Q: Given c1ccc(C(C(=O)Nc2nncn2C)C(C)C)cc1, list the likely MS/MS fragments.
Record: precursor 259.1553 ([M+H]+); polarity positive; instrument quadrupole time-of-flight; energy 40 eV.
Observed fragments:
mass/charge:
91.055 99.067 105.071 133.102
rel_int:
100.0 65.1 7.2 3.6
label:
[C7H7+] [C3H7N4+] - [C10H13+]
CCS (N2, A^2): 160.3
